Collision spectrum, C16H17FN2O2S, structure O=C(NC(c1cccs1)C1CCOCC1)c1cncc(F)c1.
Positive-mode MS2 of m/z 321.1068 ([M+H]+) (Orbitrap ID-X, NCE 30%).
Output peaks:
141.0456 (1.000) "C6H6FN2O+"
135.0261 (0.641) "C8H7S+"
163.0573 (0.549) "C10H11S+"
137.0417 (0.537) "C8H9S+"
83.0489 (0.515) "C5H7O+"
97.0104 (0.215) "C5H5S+"
248.0917 (0.197)
204.1019 (0.168) "C12H14NO2+"
181.0680 (0.146) "C10H13OS+"
321.1053 (0.130) "C16H18FN2O2S+"
186.0910 (0.122)
151.0574 (0.073) "C9H11S+"
196.0788 (0.054) "C10H14NOS+"
97.0646 (0.052) "C6H9O+"
129.0697 (0.051)
212.0705 (0.047)
67.0540 (0.027) "C5H7+"
115.0323 (0.023)
180.9844 (0.021)
